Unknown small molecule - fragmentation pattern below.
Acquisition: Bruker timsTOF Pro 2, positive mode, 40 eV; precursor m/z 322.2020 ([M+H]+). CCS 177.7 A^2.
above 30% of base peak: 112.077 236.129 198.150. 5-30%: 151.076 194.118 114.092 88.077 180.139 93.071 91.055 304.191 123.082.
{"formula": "C18H27NO4", "smiles": "COc1cccc(OCCN2CCOCC2C2CCCC2O)c1"}
